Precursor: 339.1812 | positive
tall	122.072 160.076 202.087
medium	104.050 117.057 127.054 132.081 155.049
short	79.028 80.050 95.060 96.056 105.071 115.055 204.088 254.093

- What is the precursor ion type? [M+H]+
- Formulas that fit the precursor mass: C19H22N4O2 (-1.0 ppm), C15H30O6S (-7.1 ppm), C7H19F5N10 (+7.4 ppm); 36 CHNOPSFCl formulas within 10 ppm
- Predicted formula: C19H22N4O2
- Which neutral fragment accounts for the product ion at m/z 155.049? C8H16N4O
- Connectivity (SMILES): CN(C)Cc1nc(C(C)(C)NC(=O)c2ccc3ccccc3c2)no1
- MS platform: Bruker timsTOF Pro 2
- CE: 20/40/60 eV combined
- Collision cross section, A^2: 184.5
